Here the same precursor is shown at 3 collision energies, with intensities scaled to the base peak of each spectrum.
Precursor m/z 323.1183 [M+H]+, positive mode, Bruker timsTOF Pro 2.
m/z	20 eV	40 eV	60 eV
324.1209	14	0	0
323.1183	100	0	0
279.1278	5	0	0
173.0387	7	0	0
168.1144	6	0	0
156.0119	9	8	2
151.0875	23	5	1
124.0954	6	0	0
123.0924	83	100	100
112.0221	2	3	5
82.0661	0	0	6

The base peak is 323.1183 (C14H19N4O3S+) when the collision energy is low and 123.0924 (C7H11N2+) when it is high.
Fragments: 151.0875 C8H11N2O+, 123.0924 C7H11N2+
Formula: C14H18N4O3S
Smiles: Cc1nn(C)c(C)c1CC(=O)NC(C)c1ncc(C(=O)O)s1
